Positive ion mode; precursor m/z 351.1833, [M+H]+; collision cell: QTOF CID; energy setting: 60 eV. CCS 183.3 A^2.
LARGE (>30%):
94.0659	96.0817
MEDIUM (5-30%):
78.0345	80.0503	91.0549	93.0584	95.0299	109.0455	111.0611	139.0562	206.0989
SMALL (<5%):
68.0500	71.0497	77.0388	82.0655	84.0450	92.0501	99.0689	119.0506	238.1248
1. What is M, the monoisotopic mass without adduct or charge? 350.1754
2. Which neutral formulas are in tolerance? C14H24F2N4O4 (-1.5 ppm), C17H23FN4O3 (+1.7 ppm), C13H22N10S (+3.0 ppm), C15H20F2N8 (-5.4 ppm), C14H27FN4O3S (-7.9 ppm); 46 CHNOPSFCl formulas within 10 ppm
3. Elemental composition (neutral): C17H23FN4O3
4. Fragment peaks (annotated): 206.0989 C12H13FNO+, 111.0611 C7H8F+, 109.0455 C7H6F+, 96.0817 C6H10N+, 95.0299 C6H4F+
5. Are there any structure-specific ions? 109.0455 = fluorobenzyl; 77.0388 = phenyl
6. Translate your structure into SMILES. CCn1c(C2CC(OC)CN2CCOc2ccc(F)cc2)n[nH]c1=O
7. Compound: 4-ethyl-3-[(2S,4S)-1-[2-(4-fluorophenoxy)ethyl]-4-methoxypyrrolidin-2-yl]-4,5-dihydro-1H-1,2,4-triazol-5-one
